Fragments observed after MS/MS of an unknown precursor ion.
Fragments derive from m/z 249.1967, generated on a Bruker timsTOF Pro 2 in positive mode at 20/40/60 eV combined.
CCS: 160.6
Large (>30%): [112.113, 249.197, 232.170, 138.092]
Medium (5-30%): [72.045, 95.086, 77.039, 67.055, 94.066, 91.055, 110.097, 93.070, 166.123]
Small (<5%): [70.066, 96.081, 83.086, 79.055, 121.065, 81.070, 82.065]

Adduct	[M+H]+
Neutral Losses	H3N (ammonia) to 232.170
Formula	C15H24N2O
Smiles	C=CC1CCN(C(=O)C2C3CCC(C3)C2N)CC1
